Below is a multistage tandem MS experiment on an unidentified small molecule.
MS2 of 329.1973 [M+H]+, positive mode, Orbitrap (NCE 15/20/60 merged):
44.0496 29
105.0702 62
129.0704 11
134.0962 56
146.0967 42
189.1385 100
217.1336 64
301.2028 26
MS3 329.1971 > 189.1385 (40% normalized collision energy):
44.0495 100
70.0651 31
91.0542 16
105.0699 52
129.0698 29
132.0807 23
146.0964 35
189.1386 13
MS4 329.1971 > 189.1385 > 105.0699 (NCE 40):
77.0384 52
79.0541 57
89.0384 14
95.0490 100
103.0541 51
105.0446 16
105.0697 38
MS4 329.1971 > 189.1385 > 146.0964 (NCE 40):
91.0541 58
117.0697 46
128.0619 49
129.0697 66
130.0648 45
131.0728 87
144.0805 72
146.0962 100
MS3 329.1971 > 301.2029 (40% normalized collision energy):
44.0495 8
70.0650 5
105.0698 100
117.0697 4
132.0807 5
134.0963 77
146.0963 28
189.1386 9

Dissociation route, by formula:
C18H25N4O2+ -(C6H8N2O2)-> C12H17N2+ -(C4H8N2)-> C8H9+
C18H25N4O2+ -(C6H8N2O2)-> C12H17N2+ -(C2H5N)-> C10H12N+
C18H25N4O2+ -(CO)-> C17H25N4O+
What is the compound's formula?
C18H24N4O2
Which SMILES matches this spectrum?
CC(C)c1noc(CN2CCCNC(=O)C2Cc2ccccc2)n1
